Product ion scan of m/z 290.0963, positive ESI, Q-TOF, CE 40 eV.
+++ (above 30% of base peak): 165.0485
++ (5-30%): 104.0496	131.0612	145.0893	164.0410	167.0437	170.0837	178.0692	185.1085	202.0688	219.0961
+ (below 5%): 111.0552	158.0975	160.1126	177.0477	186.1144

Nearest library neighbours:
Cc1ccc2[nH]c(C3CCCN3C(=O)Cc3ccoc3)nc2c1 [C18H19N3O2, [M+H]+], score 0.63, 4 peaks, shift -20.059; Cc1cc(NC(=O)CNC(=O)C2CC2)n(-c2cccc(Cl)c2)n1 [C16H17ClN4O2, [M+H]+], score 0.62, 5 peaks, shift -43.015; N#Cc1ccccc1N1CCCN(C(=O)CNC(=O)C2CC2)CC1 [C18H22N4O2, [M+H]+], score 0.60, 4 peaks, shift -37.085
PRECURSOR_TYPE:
[M+H-NH3]+
Candidate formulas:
C14H18N4O2S (+1.7 ppm), C12H23N2O3PS (-3.7 ppm), C10H18N4O7 (-6.5 ppm), C17H20FO2P (-9.5 ppm), C12H17F3N4S (+9.7 ppm); 42 CHNOPSFCl formulas within 10 ppm
Deduce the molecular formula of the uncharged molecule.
C14H18N4O2S
Functional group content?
amide, imide, nitrile, urea, thioether, pyridine
Which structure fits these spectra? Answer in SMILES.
N(C(N)=O)C(=O)C(Sc1nc(C)cc(C)c1C#N)C(C)C
Annotated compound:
{2-[(3-cyano-4,6-dimethylpyridin-2-yl)sulfanyl]-3-methylbutanoyl}urea
